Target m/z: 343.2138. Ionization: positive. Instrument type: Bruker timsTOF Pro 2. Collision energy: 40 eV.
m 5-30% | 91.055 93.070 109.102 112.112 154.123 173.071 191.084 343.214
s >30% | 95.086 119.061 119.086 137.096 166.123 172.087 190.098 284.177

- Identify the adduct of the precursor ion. [M+H]+
- what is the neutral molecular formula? C19H26N4O2
- Annotation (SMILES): NC(=O)CC(NC(=O)CCn1cnc2ccccc21)C1CCCCC1
